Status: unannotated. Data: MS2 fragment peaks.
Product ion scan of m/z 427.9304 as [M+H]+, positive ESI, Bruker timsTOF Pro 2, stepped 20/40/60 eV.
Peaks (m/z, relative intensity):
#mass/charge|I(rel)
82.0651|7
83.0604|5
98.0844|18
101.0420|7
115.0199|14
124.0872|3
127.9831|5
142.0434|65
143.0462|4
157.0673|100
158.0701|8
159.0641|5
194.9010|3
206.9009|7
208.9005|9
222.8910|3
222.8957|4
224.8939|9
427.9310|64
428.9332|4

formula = C12H12BrClFN3O2S2
smiles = CC(C)(C)c1nnc(NS(=O)(=O)c2c(Cl)cc(F)cc2Br)s1
